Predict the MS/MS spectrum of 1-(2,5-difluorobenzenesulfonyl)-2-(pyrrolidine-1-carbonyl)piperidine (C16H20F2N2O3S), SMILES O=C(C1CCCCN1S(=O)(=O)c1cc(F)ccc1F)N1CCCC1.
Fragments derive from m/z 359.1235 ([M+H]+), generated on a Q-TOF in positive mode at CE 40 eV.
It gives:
big peaks (30-100%): m/z 260.0555 [C11H12F2NO2S+], 176.9822 [C6H3F2O2S+]
mid-size peaks (5-30%): m/z 113.0206 [C6H3F2+], 83.0733 [C5H9N+], 262.0532, 82.0654 [C5H8N+]
small peaks (0-5%): m/z 129.0158, 206.0091 [C7H6F2NO2S+]
